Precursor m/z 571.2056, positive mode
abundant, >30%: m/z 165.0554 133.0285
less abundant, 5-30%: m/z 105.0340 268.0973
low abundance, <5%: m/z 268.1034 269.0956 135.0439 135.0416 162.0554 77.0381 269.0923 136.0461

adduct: [2M+H]+
formula: C16H15NO4
diagnostic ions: 105.0340 = benzoyl
rdbe: 10
smiles: COc1ccc(CNC(=O)c2ccccc2)cc1C(=O)O
instrument: Bruker timsTOF Pro 2
collision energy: 60 eV
ccs: 222.8
